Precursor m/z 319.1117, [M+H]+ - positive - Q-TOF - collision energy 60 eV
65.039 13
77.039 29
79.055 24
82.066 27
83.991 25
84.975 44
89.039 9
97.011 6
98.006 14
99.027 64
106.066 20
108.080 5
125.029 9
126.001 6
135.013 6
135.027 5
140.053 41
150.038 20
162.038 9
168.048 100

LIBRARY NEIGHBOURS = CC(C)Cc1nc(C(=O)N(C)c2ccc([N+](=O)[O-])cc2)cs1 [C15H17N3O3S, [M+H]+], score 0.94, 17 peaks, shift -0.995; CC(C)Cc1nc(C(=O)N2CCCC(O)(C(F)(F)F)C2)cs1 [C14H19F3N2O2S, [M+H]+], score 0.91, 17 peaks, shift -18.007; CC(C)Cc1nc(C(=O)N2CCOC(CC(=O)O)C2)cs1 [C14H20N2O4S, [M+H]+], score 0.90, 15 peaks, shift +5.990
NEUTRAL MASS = 318.1038
FORMULA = C16H18N2O3S
PRECURSOR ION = C16H19N2O3S+
SMILES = CC(C)Cc1nc(C(=O)Nc2cccc(CC(=O)O)c2)cs1
